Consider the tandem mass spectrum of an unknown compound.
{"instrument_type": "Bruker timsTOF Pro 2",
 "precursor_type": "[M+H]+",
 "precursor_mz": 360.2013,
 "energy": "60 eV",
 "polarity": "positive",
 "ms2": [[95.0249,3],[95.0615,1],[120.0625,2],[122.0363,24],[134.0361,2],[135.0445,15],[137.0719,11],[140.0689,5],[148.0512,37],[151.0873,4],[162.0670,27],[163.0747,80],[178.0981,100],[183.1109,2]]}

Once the [M+H]+ adduct is accounted for, M = 360.2013 - 1.0073 = 359.1940 Da.
Of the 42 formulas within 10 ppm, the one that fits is C16H24F3N5O (+2.0 ppm, RDBE 6).
Fragments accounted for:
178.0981 C9H12N3O+, loss of C7H13F3N2
162.0670 C8H8N3O+, loss of C8H17F3N2
148.0512 C7H6N3O+, loss of C9H19F3N2
140.0689 C5H9F3N+, loss of C11H16N4O
137.0719 C7H9N2O+, loss of C9H16F3N3
122.0363 C5H4N3O+, loss of C11H21F3N2
Explained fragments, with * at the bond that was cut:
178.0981 *C(=O)Nc1cnc(C(C)(C)C)nc1
137.0719 *C(=O)N1CCN(C(*)C)CC1
122.0363 *C(=O)Nc1cnc(*)nc1
Confirmed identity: N-(2-tert-butylpyrimidin-5-yl)-4-(1,1,1-trifluoropropan-2-yl)piperazine-1-carboxamide, C16H24F3N5O, CC(N1CCN(C(=O)Nc2cnc(C(C)(C)C)nc2)CC1)C(F)(F)F
